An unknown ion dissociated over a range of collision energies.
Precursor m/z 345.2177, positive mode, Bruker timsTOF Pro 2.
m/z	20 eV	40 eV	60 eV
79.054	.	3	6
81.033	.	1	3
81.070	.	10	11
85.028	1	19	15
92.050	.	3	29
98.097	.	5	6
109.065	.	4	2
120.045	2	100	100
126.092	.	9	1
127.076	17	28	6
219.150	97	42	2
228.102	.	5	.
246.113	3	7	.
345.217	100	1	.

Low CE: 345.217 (C20H29N2O3+) most intense. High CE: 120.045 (C7H6NO+) most intense.
{"adduct": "[M+H]+", "fragments": "219.150 C13H19N2O+; 127.076 C7H11O2+; 120.045 C7H6NO+; 92.050 C6H6N+; 85.028 C4H5O2+; 81.070 C6H9+", "formula": "C20H28N2O3", "smiles": "O=C(CCC1CCCO1)Nc1ccc(C(=O)N2CCCCCC2)cc1"}
